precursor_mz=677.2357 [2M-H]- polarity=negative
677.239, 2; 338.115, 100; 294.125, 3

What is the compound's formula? C18H17N3O4
What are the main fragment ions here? 338.115 C18H16N3O4-, 294.125 C17H16N3O2-
What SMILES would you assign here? CC(NC(=O)c1ccc(C(=O)O)nc1)c1ccc2c(c1)CCC(=O)N2
MS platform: Bruker timsTOF Pro 2
Which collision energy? 20 eV
Collision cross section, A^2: 256.8
